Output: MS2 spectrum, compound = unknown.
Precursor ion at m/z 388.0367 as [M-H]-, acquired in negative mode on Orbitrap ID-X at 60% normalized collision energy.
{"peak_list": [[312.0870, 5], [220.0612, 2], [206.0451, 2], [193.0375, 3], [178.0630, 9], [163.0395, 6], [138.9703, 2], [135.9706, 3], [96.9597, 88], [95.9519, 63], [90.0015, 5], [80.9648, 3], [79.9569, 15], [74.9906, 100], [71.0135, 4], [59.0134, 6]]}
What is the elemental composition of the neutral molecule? C11H19NO10S2
Name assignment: Progoitrin
Structural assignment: S(C(CC(O)C=C)=NOS(=O)(=O)O)C1OC(CO)C(O)C(O)C1O
In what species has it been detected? Brassica napus, Brassica oleracea, Brassica rapa, Raphanus sativus, among others
